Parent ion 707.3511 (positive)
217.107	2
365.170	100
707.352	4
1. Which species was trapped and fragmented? [2M+Na]+
2. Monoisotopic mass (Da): 342.1804
3. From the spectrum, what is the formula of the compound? C17H22N6O2
4. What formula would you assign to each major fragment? 365.170 C17H22N6NaO2+
5. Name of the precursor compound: N-[1-(3-oxo-3,4-dihydropyrazin-2-yl)piperidin-3-yl]-4,5,6,7-tetrahydro-2H-indazole-3-carboxamide
6. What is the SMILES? N1(c2ncc[nH]c2=O)CCCC(NC(=O)c2[nH]nc3c2CCCC3)C1
7. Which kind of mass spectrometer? Bruker timsTOF Pro 2
8. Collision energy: 20/40/60 eV combined
9. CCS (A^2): 261.0
